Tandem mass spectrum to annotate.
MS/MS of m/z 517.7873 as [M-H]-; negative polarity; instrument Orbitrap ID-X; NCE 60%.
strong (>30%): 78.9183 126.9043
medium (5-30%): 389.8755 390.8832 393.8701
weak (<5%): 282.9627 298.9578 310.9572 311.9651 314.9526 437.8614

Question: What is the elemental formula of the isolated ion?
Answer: C15H7Br2INO2-
Question: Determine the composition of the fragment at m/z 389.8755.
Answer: C15H6Br2NO2-
Question: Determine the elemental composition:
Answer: C15H8Br2INO2
Question: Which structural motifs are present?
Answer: lactam; phenol; benzene ring; aryl bromide
Question: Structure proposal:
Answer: O=C1Nc2ccc(I)cc2C1=Cc1cc(Br)c(O)c(Br)c1
